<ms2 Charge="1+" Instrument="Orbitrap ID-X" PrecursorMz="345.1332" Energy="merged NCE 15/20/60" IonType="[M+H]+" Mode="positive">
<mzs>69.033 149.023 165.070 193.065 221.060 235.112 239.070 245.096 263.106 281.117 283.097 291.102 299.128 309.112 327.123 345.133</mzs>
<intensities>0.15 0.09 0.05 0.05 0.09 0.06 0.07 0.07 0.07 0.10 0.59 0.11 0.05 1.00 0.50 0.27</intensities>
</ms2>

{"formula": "C19H20O6", "groups": "ketone; phenol; alcohol; benzene ring", "smiles": "CC1CC(=O)C2=C(C1)CC(O)C1(O)C2C(=O)c2cccc(O)c2C1O", "name": "Elmycin A", "main_family": "Streptomycetaceae"}
